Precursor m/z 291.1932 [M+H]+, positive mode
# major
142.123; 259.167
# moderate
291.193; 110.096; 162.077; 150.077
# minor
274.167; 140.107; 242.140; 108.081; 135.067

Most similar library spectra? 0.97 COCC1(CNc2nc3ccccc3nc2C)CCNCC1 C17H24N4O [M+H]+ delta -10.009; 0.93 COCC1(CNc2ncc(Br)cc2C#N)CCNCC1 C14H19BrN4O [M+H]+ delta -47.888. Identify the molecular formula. C14H22N6O. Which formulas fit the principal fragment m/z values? 274.167 C14H20N5O+; 259.167 C13H19N6+; 162.077 C7H8N5+; 150.077 C6H8N5+; 142.123 C8H16NO+; 140.107 C8H14NO+; 110.096 C7H12N+. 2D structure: COCC1(CNc2nccn3c(C)nnc23)CCNCC1. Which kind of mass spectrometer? Orbitrap ID-X. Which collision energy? NCE 30.
